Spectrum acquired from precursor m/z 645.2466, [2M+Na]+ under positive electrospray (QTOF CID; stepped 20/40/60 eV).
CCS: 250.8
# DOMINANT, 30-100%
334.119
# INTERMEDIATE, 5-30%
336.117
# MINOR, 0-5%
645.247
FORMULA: C16H22ClNO3
PRECURSOR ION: C32H44Cl2N2NaO6+
